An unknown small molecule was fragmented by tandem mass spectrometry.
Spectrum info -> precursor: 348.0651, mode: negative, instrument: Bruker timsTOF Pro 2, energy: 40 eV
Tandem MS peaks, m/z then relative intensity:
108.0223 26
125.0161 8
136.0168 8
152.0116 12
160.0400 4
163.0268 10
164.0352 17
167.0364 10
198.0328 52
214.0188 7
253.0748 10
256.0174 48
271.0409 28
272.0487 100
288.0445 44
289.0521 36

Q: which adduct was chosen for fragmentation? [M-H]-. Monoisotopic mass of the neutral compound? 349.0717. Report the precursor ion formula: C17H15ClNO5-. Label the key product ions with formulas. 272.0487 C15H11ClNO2-; 256.0174 C14H7ClNO2-; 198.0328 C9H9ClNO2-. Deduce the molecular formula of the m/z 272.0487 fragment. C15H11ClNO2-. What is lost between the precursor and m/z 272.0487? C2H4O3. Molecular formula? C17H16ClNO5. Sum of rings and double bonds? 10. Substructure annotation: carboxylic acid, amide, phenol, methoxy, benzene ring, aryl chloride. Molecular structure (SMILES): COc1ccc(O)c(C(=O)N(CC(=O)O)Cc2ccc(Cl)cc2)c1.
